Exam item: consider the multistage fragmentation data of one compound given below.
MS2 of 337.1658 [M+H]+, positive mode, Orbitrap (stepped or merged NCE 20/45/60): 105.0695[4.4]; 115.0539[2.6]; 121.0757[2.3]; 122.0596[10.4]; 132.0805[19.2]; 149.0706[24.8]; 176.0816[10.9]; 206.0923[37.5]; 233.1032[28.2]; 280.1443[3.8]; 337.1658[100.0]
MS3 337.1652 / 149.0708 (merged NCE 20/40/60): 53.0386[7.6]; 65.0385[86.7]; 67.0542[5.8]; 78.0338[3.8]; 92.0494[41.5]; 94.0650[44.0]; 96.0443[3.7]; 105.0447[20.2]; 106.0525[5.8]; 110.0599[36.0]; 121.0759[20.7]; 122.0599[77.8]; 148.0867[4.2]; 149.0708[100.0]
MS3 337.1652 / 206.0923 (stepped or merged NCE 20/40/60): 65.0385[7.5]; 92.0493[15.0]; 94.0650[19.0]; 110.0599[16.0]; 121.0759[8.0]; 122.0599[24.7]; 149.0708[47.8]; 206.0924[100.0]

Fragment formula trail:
C19H21N4O2+, minus C9H9N gives C10H12N3O2+
1. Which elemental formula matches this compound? C19H20N4O2
2. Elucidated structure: Cc1cnc2c(c1N1CCc3ccccc3C1)c(=O)n(C)c(=O)n2C
